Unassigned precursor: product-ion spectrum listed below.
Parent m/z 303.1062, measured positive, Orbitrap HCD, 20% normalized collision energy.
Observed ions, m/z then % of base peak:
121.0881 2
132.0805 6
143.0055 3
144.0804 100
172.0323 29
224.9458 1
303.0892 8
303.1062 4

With [M+H]+ as the ion type, we get M = 303.1062 - 1.0073 = 302.0989.
26 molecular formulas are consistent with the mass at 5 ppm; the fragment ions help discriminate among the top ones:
C10H10N10O2 +0.3 ppm, 97%
C12H13F3N4O2 -0.5 ppm, 97%
C17H16ClFN2 +1.1 ppm, 99%
C13H17F2N2O2P -2.1 ppm, 99%
C14H17ClF2N2O -2.7 ppm, 99%
Parsimony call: C17H16ClFN2 (+1.1 ppm, RDBE 10) beats C13H17F2N2O2P, which covers the fragments equally but needs more heteroatom kinds.
Annotated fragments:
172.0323 C8H8ClFN+, loss of C9H9N
144.0804 C10H10N+, loss of C7H7ClFN
143.0055 C7H5ClF+, loss of C10H12N2
132.0805 C9H10N+, loss of C8H7ClFN
Fragment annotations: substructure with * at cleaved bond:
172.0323 *CNCc1c(F)cccc1Cl
144.0804 *CCc1c[nH]c2ccccc12
143.0055 *Cc1c(F)cccc1Cl
132.0805 *Cc1c[nH]c2ccccc12
The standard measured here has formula C17H16ClFN2 and structure Fc1cccc(Cl)c1CNCCc1c[nH]c2ccccc12.
